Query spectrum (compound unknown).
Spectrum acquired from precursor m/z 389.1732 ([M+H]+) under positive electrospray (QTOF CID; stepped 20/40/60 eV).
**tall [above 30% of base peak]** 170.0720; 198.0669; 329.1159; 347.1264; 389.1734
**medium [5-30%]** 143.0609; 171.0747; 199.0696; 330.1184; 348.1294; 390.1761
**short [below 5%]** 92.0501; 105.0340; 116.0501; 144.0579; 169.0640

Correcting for [M+H]+, the parent compound comes out at 389.1732 - 1.0073 = 388.1659 Da.
Entry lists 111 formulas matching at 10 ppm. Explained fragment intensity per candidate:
C19H25N4O3P -1.3 ppm, 55%
C20H25ClN4O2 -1.8 ppm, 55%
C12H22FN10O2P +2.7 ppm, 74%
C21H20N6O2 +3.0 ppm, 88%
Highest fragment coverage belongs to C21H20N6O2, which deviates by +3.0 ppm and has RDBE 15.
Subformula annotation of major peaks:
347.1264 C18H15N6O2+, loss of propene (C3H6)
329.1159 C18H13N6O+, loss of C3H8O
198.0669 C11H8N3O+, loss of C10H13N3O
170.0720 C10H8N3+, loss of C11H13N3O2
143.0609 C9H7N2+, loss of C12H14N4O2
Candidate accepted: CC(C)n1nc(-c2ccco2)cc1NC(=O)c1cccc(Nc2ncccn2)c1, C21H20N6O2.
